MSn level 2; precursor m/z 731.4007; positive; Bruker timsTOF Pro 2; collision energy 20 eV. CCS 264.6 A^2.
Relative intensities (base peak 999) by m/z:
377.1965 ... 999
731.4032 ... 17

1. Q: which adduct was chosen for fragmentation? [2M+Na]+
2. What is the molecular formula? C20H26N4O2
